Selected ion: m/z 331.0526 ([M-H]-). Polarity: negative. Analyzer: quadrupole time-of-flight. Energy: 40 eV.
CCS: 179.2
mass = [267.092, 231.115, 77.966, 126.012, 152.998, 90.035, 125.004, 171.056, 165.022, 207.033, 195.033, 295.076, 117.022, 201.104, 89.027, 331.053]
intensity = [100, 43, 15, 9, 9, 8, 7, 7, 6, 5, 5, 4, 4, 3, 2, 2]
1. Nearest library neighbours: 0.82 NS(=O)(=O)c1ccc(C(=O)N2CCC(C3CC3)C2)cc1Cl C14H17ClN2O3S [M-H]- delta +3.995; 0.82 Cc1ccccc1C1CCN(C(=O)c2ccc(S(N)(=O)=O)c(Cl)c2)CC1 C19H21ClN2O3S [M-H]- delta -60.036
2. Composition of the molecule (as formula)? C13H17ClN2O4S
3. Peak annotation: 295.076 C13H15N2O4S-; 126.012 C6H5ClN-; 77.966 NO2S-
4. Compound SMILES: CCC1COCCN1C(=O)c1ccc(S(N)(=O)=O)c(Cl)c1
